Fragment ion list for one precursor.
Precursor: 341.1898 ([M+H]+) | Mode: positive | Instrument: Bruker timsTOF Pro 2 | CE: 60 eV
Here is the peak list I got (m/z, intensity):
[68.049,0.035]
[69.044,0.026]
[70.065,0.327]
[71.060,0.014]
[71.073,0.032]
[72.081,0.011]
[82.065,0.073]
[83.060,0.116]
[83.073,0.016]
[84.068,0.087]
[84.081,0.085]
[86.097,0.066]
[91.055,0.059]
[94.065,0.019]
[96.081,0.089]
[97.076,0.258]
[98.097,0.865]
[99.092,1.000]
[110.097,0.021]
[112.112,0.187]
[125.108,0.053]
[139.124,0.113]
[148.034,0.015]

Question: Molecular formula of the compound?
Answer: C17H28N2O3S
Question: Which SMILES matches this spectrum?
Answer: CC(C)c1ccccc1S(=O)(=O)N1CCN(CC(C)(C)O)CC1
